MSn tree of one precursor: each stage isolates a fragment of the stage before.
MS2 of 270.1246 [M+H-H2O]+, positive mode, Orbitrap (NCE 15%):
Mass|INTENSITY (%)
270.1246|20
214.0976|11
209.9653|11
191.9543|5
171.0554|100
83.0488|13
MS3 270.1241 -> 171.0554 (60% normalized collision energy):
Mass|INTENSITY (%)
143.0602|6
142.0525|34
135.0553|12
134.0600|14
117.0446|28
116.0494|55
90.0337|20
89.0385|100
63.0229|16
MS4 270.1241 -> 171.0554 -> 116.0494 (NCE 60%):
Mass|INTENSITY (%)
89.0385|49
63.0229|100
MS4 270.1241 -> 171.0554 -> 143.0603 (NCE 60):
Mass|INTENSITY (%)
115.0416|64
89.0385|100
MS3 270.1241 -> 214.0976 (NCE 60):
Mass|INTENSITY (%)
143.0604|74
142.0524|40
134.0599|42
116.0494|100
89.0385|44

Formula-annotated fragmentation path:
C15H16N3O2+ -(C5H9NO)-> C10H7N2O+ -(C2HNO)-> C8H6N+
C15H16N3O2+ -(C5H9NO)-> C10H7N2O+ -(CO)-> C9H7N2+
C15H16N3O2+ -(C3H4O)-> C12H12N3O+
{"formula": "C15H17N3O3", "smiles": "CC(NC(=O)c1ccc(-n2cccn2)cc1)C(C)C(=O)O"}
